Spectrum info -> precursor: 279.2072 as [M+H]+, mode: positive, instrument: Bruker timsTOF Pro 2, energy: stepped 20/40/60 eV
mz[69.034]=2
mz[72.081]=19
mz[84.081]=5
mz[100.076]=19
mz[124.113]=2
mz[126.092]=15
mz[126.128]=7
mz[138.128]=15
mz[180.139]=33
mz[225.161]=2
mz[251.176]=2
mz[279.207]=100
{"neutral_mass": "278.1994", "formula": "C16H26N2O2", "smiles": "O=C(C1CN(C2CCOC2)C1)N(C1CCC1)C1CCC1"}
